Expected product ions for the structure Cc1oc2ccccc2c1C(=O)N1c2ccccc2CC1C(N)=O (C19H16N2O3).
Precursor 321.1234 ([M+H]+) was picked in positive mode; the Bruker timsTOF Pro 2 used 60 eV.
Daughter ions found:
77.0396:37 102.0472:4 103.0549:69 131.0499:19 159.0447:100
